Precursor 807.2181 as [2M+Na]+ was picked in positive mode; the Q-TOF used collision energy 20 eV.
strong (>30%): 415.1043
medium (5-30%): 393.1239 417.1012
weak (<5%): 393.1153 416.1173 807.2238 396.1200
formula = C17H20N4O5S
rdbe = 10
